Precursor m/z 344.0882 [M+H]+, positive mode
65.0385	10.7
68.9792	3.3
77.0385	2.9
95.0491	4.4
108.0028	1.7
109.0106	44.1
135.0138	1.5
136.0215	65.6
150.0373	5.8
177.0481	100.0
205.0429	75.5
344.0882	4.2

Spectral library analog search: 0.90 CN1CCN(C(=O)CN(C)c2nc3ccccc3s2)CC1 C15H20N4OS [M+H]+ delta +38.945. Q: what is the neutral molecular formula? C17H17N3OS2. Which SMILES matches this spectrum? CSc1ccccc1NC(=O)CN(C)c1nc2ccccc2s1. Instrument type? Orbitrap ID-X, MSn scans merged into one pseudo-MS2. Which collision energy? merged NCE 20/30/40/60.
